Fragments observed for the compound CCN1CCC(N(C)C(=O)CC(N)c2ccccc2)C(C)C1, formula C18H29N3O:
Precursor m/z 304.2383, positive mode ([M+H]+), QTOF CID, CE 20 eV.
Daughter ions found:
HIGH (above 30% of base peak): 126.128 [C8H16N+],183.150 [C10H19N2O+],287.212 [C18H27N2O+],304.239 [C18H30N3O+]
MID (5-30%): 124.113 [C8H14N+],199.181 [C11H23N2O+],230.154 [C15H20NO+]
LOW (below 5%): 106.066 [C7H8N+],141.103 [C7H13N2O+],155.119 [C8H15N2O+],155.155 [C9H19N2+]
Collision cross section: 171.4
